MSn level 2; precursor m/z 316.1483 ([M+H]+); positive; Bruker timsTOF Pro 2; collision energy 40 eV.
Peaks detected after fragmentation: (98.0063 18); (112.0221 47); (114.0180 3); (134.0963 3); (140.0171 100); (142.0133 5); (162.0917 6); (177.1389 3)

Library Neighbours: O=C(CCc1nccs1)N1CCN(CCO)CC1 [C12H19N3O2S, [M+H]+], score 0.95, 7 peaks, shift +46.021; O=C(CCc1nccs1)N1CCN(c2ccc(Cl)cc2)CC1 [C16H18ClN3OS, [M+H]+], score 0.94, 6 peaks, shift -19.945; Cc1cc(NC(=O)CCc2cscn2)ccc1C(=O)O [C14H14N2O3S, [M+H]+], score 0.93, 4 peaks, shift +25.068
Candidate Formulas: C12H24F2NO4P (-0.2 ppm), C17H21N3OS (+1.6 ppm), C14H22FN3O2S (-2.1 ppm); 34 CHNOPSFCl formulas within 10 ppm
Formula: C17H21N3OS
Smiles: Cc1cccc(N2CCN(C(=O)CCc3nccs3)CC2)c1
